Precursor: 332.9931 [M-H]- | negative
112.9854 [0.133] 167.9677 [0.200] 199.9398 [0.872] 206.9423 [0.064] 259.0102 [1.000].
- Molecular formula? C15H11ClN2OS2
- Translate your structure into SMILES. c1ccc(NC(=O)CSc2nc3cc(Cl)ccc3s2)cc1
- Record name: 2-[(5-chloro-1,3-benzothiazol-2-yl)sulfanyl]-N-phenylacetamide
- Which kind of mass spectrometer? Orbitrap ID-X
- Energy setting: NCE 30%
